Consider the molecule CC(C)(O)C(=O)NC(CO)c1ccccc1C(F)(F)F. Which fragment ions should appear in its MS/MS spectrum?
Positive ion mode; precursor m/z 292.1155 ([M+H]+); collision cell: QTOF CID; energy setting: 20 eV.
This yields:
86.061	14
104.071	18
141.052	18
146.061	15
168.063	10
169.047	23
188.069	19
206.080	67
246.111	100
272.110	9
274.106	25
292.116	37
